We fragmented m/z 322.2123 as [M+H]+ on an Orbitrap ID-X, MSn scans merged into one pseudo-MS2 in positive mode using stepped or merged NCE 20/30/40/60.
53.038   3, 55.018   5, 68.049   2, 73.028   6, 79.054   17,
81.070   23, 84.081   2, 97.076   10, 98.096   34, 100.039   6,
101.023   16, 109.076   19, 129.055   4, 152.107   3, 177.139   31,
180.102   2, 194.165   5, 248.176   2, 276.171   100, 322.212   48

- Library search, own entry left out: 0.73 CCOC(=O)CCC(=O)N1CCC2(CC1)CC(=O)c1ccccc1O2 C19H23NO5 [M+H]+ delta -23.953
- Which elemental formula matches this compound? C17H27N3O3
- MS2 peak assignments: 276.171 C15H22N3O2+; 177.139 C11H17N2+; 98.096 C6H12N+
- NEUTRAL_LOSSES: C2H6O (ethanol) to 276.171
- 2D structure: CCOC(=O)CCC(=O)N1CCC(Cn2nc(C)cc2C)CC1
